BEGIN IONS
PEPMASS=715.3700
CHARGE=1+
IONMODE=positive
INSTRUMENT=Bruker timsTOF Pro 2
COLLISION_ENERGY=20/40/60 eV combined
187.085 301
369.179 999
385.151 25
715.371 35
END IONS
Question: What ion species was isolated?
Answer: [2M+Na]+
Question: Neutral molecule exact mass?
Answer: 346.1893
Question: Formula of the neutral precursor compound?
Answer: C19H26N2O4
Question: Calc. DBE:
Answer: 8
Question: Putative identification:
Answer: 1-{[(3-acetamido-4-methylphenyl)carbamoyl]methyl}cycloheptane-1-carboxylic acid
Question: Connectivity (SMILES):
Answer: CC(=O)Nc1cc(NC(=O)CC2(C(=O)O)CCCCCC2)ccc1C
